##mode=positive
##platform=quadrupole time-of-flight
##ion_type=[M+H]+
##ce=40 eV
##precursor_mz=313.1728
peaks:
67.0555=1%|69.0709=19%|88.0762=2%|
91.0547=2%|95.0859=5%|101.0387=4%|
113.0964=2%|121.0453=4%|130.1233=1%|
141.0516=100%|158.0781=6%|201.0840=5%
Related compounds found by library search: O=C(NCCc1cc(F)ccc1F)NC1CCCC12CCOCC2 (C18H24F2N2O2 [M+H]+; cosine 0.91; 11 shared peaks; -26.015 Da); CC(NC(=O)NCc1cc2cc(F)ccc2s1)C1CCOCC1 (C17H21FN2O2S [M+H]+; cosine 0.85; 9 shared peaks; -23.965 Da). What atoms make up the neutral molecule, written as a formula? C16H22F2N2O2. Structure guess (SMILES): CC1CC(NC(=O)NCCc2ccc(F)c(F)c2)CC(C)O1. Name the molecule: 1-[2-(3,4-difluorophenyl)ethyl]-3-(2,6-dimethyloxan-4-yl)urea.
